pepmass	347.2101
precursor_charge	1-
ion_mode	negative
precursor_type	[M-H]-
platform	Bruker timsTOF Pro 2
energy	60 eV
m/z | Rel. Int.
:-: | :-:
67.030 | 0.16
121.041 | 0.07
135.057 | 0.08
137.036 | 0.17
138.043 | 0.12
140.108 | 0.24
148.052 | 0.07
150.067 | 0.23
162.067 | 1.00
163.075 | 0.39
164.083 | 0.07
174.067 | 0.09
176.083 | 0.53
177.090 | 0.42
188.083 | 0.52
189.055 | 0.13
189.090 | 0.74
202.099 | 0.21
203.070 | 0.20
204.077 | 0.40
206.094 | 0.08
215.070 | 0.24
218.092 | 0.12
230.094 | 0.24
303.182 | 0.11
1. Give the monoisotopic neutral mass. 348.2161
2. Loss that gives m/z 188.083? C8H17NO2
3. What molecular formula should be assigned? C18H28N4O3
4. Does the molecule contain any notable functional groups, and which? amide; morpholine; pyrrolidine; pyrimidine
5. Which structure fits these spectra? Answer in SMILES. Cc1nc(N2CCOCC2)[nH]c(=O)c1CCC(=O)N1CCCC1(C)C
6. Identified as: 5-[3-(2,2-dimethylpyrrolidin-1-yl)-3-oxopropyl]-6-methyl-2-(morpholin-4-yl)-3,4-dihydropyrimidin-4-one
